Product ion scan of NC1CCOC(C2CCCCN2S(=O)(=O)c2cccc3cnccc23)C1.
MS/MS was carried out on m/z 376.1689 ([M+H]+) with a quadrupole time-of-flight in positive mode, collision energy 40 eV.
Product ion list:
128.050	100	C9H6N+
192.012	52	C9H6NO2S+
275.086	45	C14H15N2O2S+
97.089	36	C6H11N+
136.112	34	C9H14N+
166.123	33	C10H16NO+
146.060	28
96.082	25	C6H10N+
110.097	25	C7H12N+
112.076	24	C6H10NO+
156.056	24
305.096	20	C15H17N2O3S+
122.097	19	C8H12N+
359.144	19	C19H23N2O3S+
130.065	18	C9H8N+
194.028	17	C9H8NO2S+
144.045	16
148.113	13	C10H14N+
124.113	11	C8H14N+
303.117	11	C16H19N2O2S+
